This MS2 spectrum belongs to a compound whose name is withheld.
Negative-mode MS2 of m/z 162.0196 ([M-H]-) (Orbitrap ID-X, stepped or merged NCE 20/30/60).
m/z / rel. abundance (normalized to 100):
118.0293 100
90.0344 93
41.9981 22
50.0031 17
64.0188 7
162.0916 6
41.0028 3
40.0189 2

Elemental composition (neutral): C8H5NO3
Structural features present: carboxylic acid, benzene ring
Tentative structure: O=C(O)c1onc2ccccc12
